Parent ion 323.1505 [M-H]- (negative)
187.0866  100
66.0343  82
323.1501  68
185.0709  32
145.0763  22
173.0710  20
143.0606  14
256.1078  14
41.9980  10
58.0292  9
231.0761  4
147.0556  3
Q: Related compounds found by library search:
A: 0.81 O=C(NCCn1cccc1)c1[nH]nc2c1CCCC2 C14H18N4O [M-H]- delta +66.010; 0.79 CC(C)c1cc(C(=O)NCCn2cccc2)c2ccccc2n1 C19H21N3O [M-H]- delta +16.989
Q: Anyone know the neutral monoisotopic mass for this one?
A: 324.1586
Q: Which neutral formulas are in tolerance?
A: C10H21F5N4O2 (-2.1 ppm), C18H20N4O2 (-2.6 ppm), C9H22FN8O2P (-3.0 ppm), C12H25ClN4O4 (+4.1 ppm), C15H29FO2S2 (-4.7 ppm); 19 CHNOPSFCl formulas within 5 ppm
Q: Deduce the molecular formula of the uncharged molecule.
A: C18H20N4O2
Q: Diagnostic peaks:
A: 41.9980 = cyanate
Q: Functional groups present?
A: amide, benzene ring, indole
Q: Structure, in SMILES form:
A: CC(=O)Nc1cccc2c1ccn2CC(=O)NCCn1cccc1
Q: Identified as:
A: 2-[4-(acetylamino)-1H-indol-1-yl]-N-[2-(1H-pyrrol-1-yl)ethyl]acetamide
Q: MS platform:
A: Orbitrap ID-X
Q: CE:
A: 30% (normalized)
